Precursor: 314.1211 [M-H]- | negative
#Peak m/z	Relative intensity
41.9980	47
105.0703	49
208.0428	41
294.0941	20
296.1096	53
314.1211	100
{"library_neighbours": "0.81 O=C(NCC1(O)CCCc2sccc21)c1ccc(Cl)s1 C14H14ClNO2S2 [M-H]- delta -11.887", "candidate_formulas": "C13H21F4NOS (+1.2 ppm), C11H24ClFN3O2P (+1.6 ppm), C18H21NO2S (-2.9 ppm), C12H26ClNO4S (+4.0 ppm); 22 CHNOPSFCl formulas within 5 ppm", "formula": "C18H21NO2S", "fragments": "296.1096 C18H18NOS-, 105.0703 C8H9-, 41.9980 CNO-", "smiles": "Cc1cccc(CC(=O)NCC2(O)CCCc3sccc32)c1", "instrument": "Orbitrap ID-X", "collision_energy": "stepped or merged NCE 20/30/60"}
